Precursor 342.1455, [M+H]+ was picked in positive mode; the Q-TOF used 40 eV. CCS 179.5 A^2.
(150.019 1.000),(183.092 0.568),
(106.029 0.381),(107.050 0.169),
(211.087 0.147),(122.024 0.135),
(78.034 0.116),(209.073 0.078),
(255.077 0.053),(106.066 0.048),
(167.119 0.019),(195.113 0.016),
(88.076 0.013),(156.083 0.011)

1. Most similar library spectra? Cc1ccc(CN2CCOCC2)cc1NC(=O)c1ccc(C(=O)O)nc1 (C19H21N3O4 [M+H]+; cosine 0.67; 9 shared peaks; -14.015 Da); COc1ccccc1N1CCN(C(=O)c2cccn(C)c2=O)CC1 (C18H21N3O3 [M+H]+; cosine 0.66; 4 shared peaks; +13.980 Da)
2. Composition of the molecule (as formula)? C18H19N3O4
3. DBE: 11
4. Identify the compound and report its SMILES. O=C(Nc1ccc(CN2CCOCC2)cc1)c1ccc(C(=O)O)nc1
